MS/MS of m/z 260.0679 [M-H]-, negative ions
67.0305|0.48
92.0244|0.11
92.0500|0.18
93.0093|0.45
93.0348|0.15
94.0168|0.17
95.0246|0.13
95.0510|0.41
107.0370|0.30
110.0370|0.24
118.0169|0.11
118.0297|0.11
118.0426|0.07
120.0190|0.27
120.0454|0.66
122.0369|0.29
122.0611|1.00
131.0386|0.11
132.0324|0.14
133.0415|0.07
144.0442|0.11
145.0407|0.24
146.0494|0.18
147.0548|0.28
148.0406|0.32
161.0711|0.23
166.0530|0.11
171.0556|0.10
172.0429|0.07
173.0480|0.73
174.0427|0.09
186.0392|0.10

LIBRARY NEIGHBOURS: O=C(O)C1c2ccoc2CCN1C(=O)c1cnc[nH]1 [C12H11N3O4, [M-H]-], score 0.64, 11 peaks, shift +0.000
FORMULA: C12H11N3O4
NAME: 5-(1H-pyrazole-4-carbonyl)-4H,5H,6H,7H-furo[3,2-c]pyridine-4-carboxylic acid
SMILES: O=C(O)C1c2ccoc2CCN1C(=O)c1cn[nH]c1
INSTRUMENT: Bruker timsTOF Pro 2
COLLISION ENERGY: 40 eV
CCS: 158.2
